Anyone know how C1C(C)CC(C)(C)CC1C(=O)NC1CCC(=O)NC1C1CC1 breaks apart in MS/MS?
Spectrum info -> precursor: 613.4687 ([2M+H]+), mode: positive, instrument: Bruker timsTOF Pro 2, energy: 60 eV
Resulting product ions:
mass	Rel. Int.	assignment
138.0922	100	C8H12NO+
155.1185	83	C8H15N2O+
137.1081	75	C8H13N2+
307.2386	47	C18H31N2O2+
125.1332	46	C9H17+
290.2116	14	C18H28NO2+
83.0867	14	C6H11+
121.0659	9	C8H9O+
170.1543	9	C10H20NO+
69.0714	5	C5H9+
139.0764	5	C8H11O2+
110.0964	5	C7H12N+
93.0711	4	C7H9+
83.0616	4	C4H7N2+
289.2270	3	C18H29N2O+
111.0809	3	C7H11O+
